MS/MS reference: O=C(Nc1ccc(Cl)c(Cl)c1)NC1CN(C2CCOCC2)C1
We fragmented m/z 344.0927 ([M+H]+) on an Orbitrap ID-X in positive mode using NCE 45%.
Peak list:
-----
56.0491 | 435 C3H6N+
58.0648 | 195 C3H8N+
67.0538 | 172 C5H7+
70.0647 | 1000 C4H8N+
96.0803 | 231 C6H10N+
114.0909 | 253 C6H12NO+
243.0087 | 448 C10H9Cl2N2O+
245.0243 | 182 C10H11Cl2N2O+
-----
